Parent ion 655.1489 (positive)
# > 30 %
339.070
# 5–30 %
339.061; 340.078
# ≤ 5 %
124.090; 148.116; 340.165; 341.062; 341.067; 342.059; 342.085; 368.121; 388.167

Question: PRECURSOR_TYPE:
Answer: [2M+Na]+
Question: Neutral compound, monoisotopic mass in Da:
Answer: 316.0794
Question: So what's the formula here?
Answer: C15H13FN4OS
Question: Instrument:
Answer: Bruker timsTOF Pro 2
Question: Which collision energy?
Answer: 60 eV
Question: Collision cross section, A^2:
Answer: 254.5
